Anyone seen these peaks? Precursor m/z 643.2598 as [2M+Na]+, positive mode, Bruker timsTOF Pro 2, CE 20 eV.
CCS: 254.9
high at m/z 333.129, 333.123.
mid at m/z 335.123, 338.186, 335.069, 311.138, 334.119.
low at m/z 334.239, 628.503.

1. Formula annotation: C15H22N2O3S
